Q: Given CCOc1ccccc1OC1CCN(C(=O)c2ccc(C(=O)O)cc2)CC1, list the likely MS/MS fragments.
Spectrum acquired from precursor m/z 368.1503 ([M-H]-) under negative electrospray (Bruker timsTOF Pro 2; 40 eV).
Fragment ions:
<pre>
• '108.0222': 35 C6H4O2-
• '109.0299': 100 C6H5O2-
• '137.0609': 45 C8H9O2-
• '324.1619': 7 C20H22NO3-
</pre>
CCS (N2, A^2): 208.1
